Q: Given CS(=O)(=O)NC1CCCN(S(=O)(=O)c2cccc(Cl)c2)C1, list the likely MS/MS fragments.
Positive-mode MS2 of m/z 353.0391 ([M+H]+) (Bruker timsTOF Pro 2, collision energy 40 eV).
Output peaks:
strong (>30%): 111.0001 174.9620
medium (5-30%): 139.0058 203.9888 258.0351
